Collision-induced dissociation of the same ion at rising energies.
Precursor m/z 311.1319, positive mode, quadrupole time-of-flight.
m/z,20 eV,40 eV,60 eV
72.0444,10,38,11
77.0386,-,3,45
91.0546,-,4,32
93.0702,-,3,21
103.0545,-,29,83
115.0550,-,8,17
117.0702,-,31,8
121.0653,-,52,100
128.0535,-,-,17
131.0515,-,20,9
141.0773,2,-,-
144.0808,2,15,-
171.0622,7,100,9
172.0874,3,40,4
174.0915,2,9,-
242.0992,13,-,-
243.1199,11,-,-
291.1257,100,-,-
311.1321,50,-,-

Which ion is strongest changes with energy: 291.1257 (C14H16FN4O2+) at the low end, 121.0653 (C8H9O+) at the high end.
{"adduct": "[M+H]+", "formula": "C14H16F2N4O2", "smiles": "CC(NC(=O)CCn1cncn1)c1cccc(OC(F)F)c1"}
